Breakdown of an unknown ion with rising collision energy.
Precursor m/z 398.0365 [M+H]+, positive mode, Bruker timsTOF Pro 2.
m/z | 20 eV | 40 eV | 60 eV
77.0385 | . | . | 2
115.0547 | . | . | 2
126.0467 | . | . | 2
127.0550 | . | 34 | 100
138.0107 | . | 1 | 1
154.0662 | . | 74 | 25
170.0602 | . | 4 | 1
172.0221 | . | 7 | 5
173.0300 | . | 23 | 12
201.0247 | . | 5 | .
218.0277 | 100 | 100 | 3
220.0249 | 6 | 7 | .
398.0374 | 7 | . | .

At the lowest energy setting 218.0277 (C11H8NO2S+) is the base peak; at the highest, 127.0550 (C10H7+) is.
1. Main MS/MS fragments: 218.0277 C11H8NO2S+, 173.0300 C10H7NS+, 154.0662 C11H8N+, 127.0550 C10H7+
2. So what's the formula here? C19H12ClN3O3S
3. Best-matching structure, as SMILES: c12cccc3c1c(ccc2)S(=O)(=O)N3Cc1nc(-c2cccc(Cl)c2)no1
